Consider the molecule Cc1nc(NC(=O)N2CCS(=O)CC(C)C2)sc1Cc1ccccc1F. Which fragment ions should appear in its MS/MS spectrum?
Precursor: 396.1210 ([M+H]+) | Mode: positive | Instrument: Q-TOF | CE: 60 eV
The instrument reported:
101.043 30 C5H9S+
109.045 72 C7H6F+
119.053 5 C5H11OS+
130.069 7 C6H12NS+
146.053 5
148.080 9 C6H14NOS+
153.017 17
249.050 100 C12H10FN2OS+
Collision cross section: 193.0
